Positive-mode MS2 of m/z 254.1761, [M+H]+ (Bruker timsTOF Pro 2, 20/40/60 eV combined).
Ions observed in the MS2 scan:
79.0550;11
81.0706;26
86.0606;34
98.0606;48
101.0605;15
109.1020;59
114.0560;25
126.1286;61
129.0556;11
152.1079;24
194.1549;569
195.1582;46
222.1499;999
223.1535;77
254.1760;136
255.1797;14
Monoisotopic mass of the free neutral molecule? 253.1678. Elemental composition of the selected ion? C14H24NO3+. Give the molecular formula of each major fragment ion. 222.1499 C13H20NO2+; 194.1549 C12H20NO+; 126.1286 C8H16N+. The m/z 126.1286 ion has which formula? C8H16N+. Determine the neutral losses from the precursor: CH4O (methanol) to 222.1499. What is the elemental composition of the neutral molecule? C14H23NO3. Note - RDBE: 4. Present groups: ester, amide, methoxy, pyrrolidine. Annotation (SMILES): COC(=O)CCCC(=O)N1CCC2(CCCC2)C1. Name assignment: methyl 5-{2-azaspiro[4.4]nonan-2-yl}-5-oxopentanoate.
